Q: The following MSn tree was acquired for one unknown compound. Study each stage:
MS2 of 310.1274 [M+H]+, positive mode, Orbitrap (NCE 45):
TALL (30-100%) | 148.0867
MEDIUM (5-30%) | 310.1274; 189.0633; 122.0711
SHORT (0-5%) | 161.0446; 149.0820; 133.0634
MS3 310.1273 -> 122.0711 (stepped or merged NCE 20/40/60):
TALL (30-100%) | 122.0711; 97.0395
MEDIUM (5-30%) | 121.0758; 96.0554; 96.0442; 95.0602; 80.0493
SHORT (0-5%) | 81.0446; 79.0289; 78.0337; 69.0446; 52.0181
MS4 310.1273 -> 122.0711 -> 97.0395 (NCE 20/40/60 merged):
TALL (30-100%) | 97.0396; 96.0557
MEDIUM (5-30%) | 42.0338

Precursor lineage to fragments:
C14H15F3N5+ -(C8H7F3N2)-> C6H8N3+
1. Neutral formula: C14H14F3N5
2. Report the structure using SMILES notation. FC(F)(F)c1cc(N2CCN(c3ncccn3)CC2)ccn1
